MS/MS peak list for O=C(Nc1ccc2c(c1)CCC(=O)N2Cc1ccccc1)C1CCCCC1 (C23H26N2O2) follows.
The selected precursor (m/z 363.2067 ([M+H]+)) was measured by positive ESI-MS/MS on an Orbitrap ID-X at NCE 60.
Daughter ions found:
dominant [30-100%]: 91.0539 [C7H7+] | intermediate [5-30%]: 55.0539 [C4H7+]	83.0852 [C6H11+]	162.0786 [C9H10N2O+] | minor [0-5%]: 65.0382 [C5H5+]	147.0915 [C9H11N2+]	175.0867 [C10H11N2O+]	253.1342 [C16H17N2O+]
